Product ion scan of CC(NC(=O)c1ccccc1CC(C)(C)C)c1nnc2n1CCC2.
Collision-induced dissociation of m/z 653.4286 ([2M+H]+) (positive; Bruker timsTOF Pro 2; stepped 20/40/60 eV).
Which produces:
(157.1019,3) C12H13+; (175.1128,19) C12H15O+; (327.2191,100) C19H27N4O+
